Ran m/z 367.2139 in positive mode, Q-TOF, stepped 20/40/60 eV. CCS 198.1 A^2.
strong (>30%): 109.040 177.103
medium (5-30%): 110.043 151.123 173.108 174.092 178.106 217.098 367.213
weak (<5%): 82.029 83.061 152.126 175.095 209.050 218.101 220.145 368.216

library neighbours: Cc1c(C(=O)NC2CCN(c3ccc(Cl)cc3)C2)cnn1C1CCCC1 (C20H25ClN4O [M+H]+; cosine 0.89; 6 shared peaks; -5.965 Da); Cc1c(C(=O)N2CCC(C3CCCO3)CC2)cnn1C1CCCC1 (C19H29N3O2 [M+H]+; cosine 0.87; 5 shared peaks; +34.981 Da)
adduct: [M+H]+
formula: C21H26N4O2
precursor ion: C21H27N4O2+
smiles: Cc1c(C(=O)NCCN2CCc3ccccc3C2=O)cnn1C1CCCC1
